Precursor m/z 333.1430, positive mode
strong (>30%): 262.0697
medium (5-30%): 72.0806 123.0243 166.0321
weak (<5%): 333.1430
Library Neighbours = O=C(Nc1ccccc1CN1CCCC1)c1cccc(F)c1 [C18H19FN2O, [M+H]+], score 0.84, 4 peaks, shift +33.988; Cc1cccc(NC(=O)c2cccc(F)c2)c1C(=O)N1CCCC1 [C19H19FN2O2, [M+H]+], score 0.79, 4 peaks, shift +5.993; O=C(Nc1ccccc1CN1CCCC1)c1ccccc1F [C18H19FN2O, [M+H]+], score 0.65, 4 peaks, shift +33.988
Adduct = [M+H]+
Neutral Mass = 332.1359
Formula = C18H21FN2OS
Fragments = 262.0697 C14H13FNOS+; 166.0321 C8H8NOS+; 123.0243 C7H4FO+; 72.0806 C4H10N+
Smiles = Cc1sc(NC(=O)c2ccccc2F)c(CN2CCCC2)c1C
Instrument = Orbitrap ID-X
Collision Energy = NCE 20
